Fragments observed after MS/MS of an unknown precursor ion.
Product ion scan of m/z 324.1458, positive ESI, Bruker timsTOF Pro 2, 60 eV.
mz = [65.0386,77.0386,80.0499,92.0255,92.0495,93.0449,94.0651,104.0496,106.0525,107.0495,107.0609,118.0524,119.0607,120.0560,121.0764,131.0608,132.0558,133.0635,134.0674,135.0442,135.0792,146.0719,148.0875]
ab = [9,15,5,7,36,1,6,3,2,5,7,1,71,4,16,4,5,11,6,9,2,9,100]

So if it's [M+H]+, the molecule itself is 324.1458 - 1.0073 = 323.1385 Da.
Mass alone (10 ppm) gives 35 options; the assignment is C17H17N5O2, error +0.9 ppm, RDBE 12.
Annotated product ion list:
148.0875 C8H10N3+, loss of C9H8N2O2
146.0719 C8H8N3+, loss of C9H10N2O2
121.0764 C7H9N2+, loss of C10H9N3O2
119.0607 C7H7N2+, loss of C10H11N3O2
92.0495 C6H6N+, loss of C11H12N4O2
77.0386 C6H5+, loss of C11H13N5O2; phenyl
65.0386 C5H5+, loss of C12H13N5O2
Fragment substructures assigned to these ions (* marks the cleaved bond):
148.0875 *CN1CCc2cncnc2C1
146.0719 *CN1CCc2cncnc2C1
121.0764 *CCc1cncnc1C*
119.0607 *CCc1cncnc1C*
Answer: C17H17N5O2, c1(OC)ccc(-c2nc(CN3CCc4cncnc4C3)no2)cc1
